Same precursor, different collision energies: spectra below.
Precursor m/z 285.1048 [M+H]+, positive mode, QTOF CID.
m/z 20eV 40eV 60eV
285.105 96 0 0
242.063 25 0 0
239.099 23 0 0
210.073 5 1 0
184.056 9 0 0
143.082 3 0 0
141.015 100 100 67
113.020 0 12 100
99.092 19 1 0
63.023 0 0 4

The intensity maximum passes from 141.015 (C7H3F2O+) at low energy to 113.020 (C6H3F2+) at high energy.
Q: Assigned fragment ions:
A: 242.063 C11H10F2NO3+; 239.099 C12H13F2N2O+; 141.015 C7H3F2O+; 113.020 C6H3F2+; 99.092 C5H11N2+
Q: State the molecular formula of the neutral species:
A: C13H14F2N2O3
Q: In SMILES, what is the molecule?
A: O=C(O)CN1CCN(C(=O)c2ccc(F)cc2F)CC1
